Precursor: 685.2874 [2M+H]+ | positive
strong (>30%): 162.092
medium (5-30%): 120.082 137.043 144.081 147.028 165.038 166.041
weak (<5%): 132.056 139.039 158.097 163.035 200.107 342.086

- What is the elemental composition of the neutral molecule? C19H22N2O2S
- Top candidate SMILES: CC(=O)Nc1cccc(C(C)NC(=O)C2CC2c2ccc(C)s2)c1
- Instrument: Bruker timsTOF Pro 2
- Collision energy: 60 eV
- CCS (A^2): 241.3
